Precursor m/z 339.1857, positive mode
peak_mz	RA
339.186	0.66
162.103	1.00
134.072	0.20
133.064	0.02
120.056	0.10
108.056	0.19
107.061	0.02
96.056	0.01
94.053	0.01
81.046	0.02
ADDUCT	[M+H]+
CANDIDATE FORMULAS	C16H26N4O2S (+2.3 ppm), C14H31N2O3PS (-2.6 ppm), C18H24F2N2O2 (-6.4 ppm), C11H24F2N8S (-8.4 ppm), C21H26N2S (-9.6 ppm); 36 CHNOPSFCl formulas within 10 ppm
FORMULA	C16H26N4O2S
SMILES	CS(=O)(=O)C1CCCCC1NC1CCCN(c2cccnn2)C1
NAME	N-(2-methanesulfonylcyclohexyl)-1-(pyridazin-3-yl)piperidin-3-amine
INSTRUMENT	Bruker timsTOF Pro 2
COLLISION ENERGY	20/40/60 eV combined
CCS	173.4
